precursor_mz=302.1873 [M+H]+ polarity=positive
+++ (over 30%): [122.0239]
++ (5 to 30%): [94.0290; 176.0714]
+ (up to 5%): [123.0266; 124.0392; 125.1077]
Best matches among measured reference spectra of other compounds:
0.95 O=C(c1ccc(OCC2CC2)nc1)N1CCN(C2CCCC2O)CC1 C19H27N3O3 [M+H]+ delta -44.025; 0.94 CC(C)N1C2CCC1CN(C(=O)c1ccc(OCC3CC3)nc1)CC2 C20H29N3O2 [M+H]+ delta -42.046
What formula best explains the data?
C17H23N3O2
Suggested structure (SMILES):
O=C(c1ccc(OCC2CC2)nc1)N1CCN(C2CC2)CC1
Instrument:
Bruker timsTOF Pro 2
Energy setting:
40 eV
